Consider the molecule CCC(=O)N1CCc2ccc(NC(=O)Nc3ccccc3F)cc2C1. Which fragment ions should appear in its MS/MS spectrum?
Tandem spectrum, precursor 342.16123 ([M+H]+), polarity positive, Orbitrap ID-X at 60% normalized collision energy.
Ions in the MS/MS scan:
57.03321 19
92.04910 12
112.05536 44
120.08047 100
132.08049 11
146.05978 49
175.08655 33
